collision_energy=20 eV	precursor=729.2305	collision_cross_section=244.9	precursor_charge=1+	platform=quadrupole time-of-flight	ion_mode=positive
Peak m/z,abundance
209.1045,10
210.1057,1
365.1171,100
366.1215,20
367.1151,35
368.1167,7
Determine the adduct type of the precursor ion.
[2M+H]+
From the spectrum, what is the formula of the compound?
C17H18ClFN4O2
